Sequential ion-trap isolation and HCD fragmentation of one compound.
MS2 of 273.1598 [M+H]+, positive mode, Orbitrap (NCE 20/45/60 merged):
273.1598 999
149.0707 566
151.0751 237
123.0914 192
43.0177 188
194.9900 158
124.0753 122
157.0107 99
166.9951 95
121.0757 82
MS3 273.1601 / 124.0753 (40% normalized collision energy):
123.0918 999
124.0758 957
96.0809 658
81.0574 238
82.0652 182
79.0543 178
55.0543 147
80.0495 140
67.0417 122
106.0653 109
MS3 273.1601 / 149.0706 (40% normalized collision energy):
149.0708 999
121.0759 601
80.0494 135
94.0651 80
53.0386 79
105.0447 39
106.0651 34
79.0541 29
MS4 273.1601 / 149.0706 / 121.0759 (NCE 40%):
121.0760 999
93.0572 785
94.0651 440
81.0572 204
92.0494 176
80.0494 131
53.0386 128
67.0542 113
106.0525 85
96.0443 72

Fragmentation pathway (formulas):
C16H21N2O2+, minus C9H11NO gives C7H10NO+
C16H21N2O2+, minus C8H12O gives C8H9N2O+, minus CO gives C7H9N2+
{"formula": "C16H20N2O2", "smiles": "Cc1ccc(NC(=O)c2cc(C(C)C)oc2C)c(C)n1"}
